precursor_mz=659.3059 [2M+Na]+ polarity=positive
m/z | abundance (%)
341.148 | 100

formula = C17H22N2O4
fragments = 341.148 C17H22N2NaO4+
instrument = Bruker timsTOF Pro 2
collision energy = 20 eV
ccs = 252.3
